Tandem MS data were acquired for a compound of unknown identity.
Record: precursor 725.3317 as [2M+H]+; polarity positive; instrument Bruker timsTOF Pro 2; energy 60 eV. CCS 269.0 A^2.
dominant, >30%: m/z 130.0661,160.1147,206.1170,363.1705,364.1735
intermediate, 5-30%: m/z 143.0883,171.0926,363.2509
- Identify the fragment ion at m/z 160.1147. C11H14N+
- List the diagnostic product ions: 130.0661 = indolylmethyl (quinolinium)
- Molecular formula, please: C22H22N2O3
- Output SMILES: O=C(Cc1c[nH]c2ccccc12)N1CCC(C(=O)O)(c2ccccc2)CC1
